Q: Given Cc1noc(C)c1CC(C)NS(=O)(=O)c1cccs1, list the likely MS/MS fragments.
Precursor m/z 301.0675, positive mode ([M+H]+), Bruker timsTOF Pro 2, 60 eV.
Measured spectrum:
+++ 30-100%: [80.0504 [C5H6N+] 81.0578 [C5H7N+] 98.9905 96.0814 [C6H10N+] 146.9575 [C4H3O2S2+] 82.9956 [C4H3S+] 94.0654 [C6H8N+]]
++ 5-30%: [77.0393 82.0653 [C5H8N+] 95.0733 [C6H9N+] 111.0924 [C6H11N2+] 68.0502 [C4H6N+]]
CCS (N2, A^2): 161.4
